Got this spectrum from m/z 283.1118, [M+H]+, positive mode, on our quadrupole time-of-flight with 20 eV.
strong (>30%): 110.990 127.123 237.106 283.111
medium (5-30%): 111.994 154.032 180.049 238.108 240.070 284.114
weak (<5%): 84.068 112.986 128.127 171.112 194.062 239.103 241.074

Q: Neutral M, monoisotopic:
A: 282.1038
Q: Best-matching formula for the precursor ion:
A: C13H19N2O3S+
Q: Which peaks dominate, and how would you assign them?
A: 240.070 C11H14NO3S+, 237.106 C12H17N2OS+, 180.049 C9H10NOS+, 154.032 C7H8NOS+, 127.123 C7H15N2+, 110.990 C5H3OS+
Q: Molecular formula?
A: C13H18N2O3S
Q: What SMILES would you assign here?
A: CCC(C(=O)O)N1CCN(C(=O)c2cccs2)CC1
